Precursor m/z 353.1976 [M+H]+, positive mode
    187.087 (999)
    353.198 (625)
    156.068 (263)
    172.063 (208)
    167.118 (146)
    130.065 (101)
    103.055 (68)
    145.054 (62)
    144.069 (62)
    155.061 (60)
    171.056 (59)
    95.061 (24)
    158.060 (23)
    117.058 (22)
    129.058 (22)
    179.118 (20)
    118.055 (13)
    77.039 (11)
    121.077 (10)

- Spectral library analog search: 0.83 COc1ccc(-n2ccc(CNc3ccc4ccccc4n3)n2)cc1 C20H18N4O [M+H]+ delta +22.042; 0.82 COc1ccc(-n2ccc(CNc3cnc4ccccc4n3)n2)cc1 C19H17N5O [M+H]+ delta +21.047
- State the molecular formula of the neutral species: C20H24N4O2
- Main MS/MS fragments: 187.087 C11H11N2O+; 172.063 C10H8N2O+; 167.118 C9H15N2O+; 156.068 C10H8N2+; 130.065 C9H8N+
- Give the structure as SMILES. COc1cccc2c(NCC3CCCOC3c3ccnn3C)nccc12
- Which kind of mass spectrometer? Bruker timsTOF Pro 2
- Which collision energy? 20/40/60 eV combined
- Collision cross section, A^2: 182.6
